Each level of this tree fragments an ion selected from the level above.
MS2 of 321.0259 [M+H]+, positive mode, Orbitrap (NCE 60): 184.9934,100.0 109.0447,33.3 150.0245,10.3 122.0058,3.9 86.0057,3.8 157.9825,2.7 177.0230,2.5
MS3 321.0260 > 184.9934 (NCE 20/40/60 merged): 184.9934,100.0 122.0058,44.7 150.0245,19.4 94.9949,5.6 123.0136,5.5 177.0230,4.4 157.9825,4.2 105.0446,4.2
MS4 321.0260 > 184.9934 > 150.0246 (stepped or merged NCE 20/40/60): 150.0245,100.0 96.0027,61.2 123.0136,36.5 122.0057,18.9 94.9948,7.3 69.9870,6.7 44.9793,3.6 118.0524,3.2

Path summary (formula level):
C15H11ClFN2OS+ -(C8H5FO)-> C7H6ClN2S+ -(Cl)-> C7H6N2S+
Question: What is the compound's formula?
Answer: C15H10ClFN2OS
Question: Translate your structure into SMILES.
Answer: O=C(Cc1ccc(F)cc1)Nc1nc2c(Cl)cccc2s1
